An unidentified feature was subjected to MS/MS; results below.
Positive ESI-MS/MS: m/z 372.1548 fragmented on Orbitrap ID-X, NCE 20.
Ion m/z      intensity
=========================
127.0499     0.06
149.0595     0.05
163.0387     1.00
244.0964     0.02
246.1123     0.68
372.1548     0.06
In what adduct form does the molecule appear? [M+H]+. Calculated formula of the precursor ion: C19H22N3O5+. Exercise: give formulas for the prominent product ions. 246.1123 C14H16NO3+; 163.0387 C9H7O3+; 149.0595 C9H9O2+; 127.0499 C5H7N2O2+. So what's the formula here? C19H21N3O5. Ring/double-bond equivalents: 11. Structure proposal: COc1cnc(OC2CCN(C(=O)c3cccc4c3OCCO4)CC2)nc1.
